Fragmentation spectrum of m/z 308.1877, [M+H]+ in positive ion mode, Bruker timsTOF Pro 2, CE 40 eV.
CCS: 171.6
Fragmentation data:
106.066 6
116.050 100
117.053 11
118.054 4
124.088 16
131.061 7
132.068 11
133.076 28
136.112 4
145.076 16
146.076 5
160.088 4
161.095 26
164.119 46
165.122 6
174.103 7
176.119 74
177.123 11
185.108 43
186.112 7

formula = C18H21N5
smiles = c1(C2CCCN2Cc2ccccc2C#N)ccc(N(C)C)nn1
